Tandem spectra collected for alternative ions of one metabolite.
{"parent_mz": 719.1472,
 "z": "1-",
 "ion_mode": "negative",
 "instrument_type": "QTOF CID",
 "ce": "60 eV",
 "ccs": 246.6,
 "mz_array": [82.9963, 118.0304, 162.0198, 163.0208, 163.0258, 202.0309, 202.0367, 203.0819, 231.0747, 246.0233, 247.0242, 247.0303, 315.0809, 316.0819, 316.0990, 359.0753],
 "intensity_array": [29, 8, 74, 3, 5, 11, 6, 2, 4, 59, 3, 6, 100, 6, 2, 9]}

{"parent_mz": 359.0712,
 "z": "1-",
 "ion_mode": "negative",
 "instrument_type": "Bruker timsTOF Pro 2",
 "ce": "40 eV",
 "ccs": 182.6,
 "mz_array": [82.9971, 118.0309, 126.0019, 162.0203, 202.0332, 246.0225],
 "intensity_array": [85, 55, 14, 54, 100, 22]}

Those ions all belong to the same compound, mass 360.0772 from 719.1472 as [2M-H]-; 360.0785 from 359.0712 as [M-H]-.
Q: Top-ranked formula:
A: C17H16N2O5S
Q: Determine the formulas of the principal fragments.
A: from the [M-H]- precursor, 202.0332 C11H8NOS-; 126.0019 C5H4NOS-; 118.0309 C7H4NO-; 82.9971 C4H3S-
Q: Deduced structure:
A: O=C(Nc1cccc(C(=O)N2CCOCC2C(=O)O)c1)c1cccs1
